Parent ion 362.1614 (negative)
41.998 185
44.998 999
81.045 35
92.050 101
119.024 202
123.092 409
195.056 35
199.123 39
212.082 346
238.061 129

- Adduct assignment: [M-H]-
- What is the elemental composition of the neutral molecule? C20H21N5O2
- Precursor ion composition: C20H20N5O2-
- Groups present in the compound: amide, benzene ring, pyridine, pyrazole
- Enter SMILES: CC(C)(C)c1cc(C(=O)Nc2cccc(C(=O)Nc3ccncc3)c2)n[nH]1
- MS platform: Orbitrap ID-X
- CE: NCE 60
